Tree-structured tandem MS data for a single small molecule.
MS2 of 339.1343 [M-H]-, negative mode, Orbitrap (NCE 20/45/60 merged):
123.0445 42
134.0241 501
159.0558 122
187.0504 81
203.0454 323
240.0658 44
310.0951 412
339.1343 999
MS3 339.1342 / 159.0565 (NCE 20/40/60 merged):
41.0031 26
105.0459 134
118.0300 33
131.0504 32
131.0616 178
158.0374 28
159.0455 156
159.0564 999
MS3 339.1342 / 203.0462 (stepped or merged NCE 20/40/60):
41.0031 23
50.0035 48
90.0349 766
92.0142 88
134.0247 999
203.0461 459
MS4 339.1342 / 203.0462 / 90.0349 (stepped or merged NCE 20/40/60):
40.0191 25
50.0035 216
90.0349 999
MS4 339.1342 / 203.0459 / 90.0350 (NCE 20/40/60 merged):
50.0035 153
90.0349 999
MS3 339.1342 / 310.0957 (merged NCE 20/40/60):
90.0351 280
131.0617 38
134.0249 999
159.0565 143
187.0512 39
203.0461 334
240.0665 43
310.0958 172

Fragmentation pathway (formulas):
C19H19N2O4-, minus C10H12O3 gives C9H7N2O-
C19H19N2O4-, minus C9H12O gives C10H7N2O3-
C19H19N2O4-, minus C2H5 gives C17H14N2O4-
Give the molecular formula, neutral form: C19H20N2O4
Please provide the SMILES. CCOc1ccc(-c2n[nH]c(C)c2Oc2cccc(OC)c2)c(O)c1
